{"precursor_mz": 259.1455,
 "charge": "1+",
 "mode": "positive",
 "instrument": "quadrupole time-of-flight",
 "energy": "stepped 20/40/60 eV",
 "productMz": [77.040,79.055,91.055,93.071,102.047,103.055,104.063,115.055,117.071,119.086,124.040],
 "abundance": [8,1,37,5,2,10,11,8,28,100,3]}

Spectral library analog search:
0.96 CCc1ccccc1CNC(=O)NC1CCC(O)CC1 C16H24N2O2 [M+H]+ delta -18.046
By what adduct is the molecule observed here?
[M+H]+
Neutral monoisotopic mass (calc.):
258.1368
Formula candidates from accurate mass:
C12H19FN2O3 (+1.0 ppm), C15H18N2O2 (+5.4 ppm), C10H16F2N6 (-8.6 ppm), C10H19ClN6 (+8.7 ppm); 14 CHNOPSFCl formulas within 10 ppm
Based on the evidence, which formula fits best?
C15H18N2O2
Which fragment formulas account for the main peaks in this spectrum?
119.086 C9H11+, 117.071 C9H9+, 91.055 C7H7+
Diagnostic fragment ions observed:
91.055 = benzyl/tropylium; 77.040 = phenyl
Degree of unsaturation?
8
Identify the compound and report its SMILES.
c1(CC)ccccc1CNC(=O)c1nc(C)oc1C
